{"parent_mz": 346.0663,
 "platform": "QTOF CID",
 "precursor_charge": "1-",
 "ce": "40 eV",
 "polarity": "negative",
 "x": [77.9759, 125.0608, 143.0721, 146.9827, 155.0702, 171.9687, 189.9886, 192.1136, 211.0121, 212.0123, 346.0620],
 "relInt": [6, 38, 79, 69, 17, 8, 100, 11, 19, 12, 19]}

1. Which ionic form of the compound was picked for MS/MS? [M-H]-
2. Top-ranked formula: C15H16ClF2NO4
3. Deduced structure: O1CCC(C(CNC(=O)c2cc(F)c(F)cc2Cl)C(=O)O)CC1
